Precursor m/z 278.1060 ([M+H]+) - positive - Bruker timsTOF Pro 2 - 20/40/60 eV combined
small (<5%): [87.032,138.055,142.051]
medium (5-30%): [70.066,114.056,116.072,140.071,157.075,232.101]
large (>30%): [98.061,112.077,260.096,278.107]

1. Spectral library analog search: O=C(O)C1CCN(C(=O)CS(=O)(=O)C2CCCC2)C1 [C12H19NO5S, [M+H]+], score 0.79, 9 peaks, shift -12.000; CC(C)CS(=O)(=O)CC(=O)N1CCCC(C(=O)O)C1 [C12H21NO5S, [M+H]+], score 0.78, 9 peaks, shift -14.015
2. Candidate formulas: C9H13F2N5O3 (+0.3 ppm), C11H19NO5S (+1.2 ppm), C7H13ClFN9 (+7.5 ppm), C11H16FNO6 (+9.2 ppm); 26 CHNOPSFCl formulas within 10 ppm
3. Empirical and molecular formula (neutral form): C11H19NO5S
4. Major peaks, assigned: 260.096 C11H18NO4S+; 157.075 C7H11NO3+; 140.071 C7H10NO2+; 116.072 C5H10NO2+; 114.056 C5H8NO2+; 112.077 C6H10NO+; 98.061 C5H8NO+; 70.066 C4H8N+
5. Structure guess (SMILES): O=S(=O)(CC(=O)N1CCC(C(=O)O)C1)CC(C)C
6. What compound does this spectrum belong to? 1-[2-(2-methylpropanesulfonyl)acetyl]pyrrolidine-3-carboxylic acid
